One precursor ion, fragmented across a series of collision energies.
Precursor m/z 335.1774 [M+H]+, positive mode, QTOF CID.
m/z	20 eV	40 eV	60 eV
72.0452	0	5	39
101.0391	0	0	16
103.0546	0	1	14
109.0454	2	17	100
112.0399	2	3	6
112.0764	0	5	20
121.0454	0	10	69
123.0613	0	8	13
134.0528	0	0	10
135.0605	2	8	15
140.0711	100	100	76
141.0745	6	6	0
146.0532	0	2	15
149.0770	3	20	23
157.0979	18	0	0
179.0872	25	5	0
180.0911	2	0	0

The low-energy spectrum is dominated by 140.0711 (C7H10NO2+), the high-energy spectrum by 109.0454 (C7H6F+).
1. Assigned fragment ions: 179.0872 C11H12FO+; 157.0979 C7H13N2O2+; 149.0770 C10H10F+; 146.0532 C10H7F+; 140.0711 C7H10NO2+; 135.0605 C9H8F+; 123.0613 C8H8F+; 121.0454 C8H6F+
2. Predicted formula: C18H23FN2O3
3. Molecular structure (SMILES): CN(C)C(=O)C1CC1C(=O)NC1(c2ccc(F)cc2)CCOCC1
4. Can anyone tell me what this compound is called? (1R,2S)-N2-[4-(4-fluorophenyl)oxan-4-yl]-N1,N1-dimethylcyclopropane-1,2-dicarboxamide
